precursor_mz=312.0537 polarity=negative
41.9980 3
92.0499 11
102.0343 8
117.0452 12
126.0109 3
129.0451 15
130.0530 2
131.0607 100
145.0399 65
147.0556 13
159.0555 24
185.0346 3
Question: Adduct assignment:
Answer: [M-H]-
Question: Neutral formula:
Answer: C16H12ClN3O2
Question: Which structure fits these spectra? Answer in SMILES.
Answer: c1cccc2ncc(=O)n(CC(=O)Nc3ccc(Cl)cc3)c12
Question: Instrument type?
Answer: Orbitrap ID-X
Question: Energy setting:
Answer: 60% (normalized)
